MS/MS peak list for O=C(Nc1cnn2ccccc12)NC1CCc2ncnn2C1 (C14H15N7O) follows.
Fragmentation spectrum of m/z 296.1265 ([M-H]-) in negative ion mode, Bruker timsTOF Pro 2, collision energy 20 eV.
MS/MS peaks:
above 30% of base peak	132.056 [C7H6N3-] / 137.083 [C6H9N4-] / 163.063 [C7H7N4O-] / 296.126 [C14H14N7O-]
below 5%	105.046 [C6H5N2-]
Ion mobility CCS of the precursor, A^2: 173.5
